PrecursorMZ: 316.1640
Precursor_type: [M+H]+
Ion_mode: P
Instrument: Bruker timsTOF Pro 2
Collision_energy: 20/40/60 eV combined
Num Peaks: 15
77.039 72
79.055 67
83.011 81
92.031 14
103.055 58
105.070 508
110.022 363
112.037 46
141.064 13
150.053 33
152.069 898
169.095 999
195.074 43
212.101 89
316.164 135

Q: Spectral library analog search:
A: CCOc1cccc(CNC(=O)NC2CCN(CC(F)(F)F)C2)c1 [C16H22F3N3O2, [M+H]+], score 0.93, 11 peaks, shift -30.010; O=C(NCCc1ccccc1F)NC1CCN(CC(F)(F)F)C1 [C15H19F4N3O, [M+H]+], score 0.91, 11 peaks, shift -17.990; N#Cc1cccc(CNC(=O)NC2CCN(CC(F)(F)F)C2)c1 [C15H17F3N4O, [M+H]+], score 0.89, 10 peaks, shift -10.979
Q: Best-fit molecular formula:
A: C15H20F3N3O
Q: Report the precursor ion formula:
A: C15H21F3N3O+
Q: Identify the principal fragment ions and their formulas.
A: 212.101 C7H13F3N3O+; 169.095 C6H12F3N2+; 152.069 C6H9F3N+; 110.022 C3H3F3N+; 105.070 C8H9+
Q: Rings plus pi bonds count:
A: 6
Q: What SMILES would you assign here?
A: CC(NC(=O)NC1CCN(CC(F)(F)F)C1)c1ccccc1
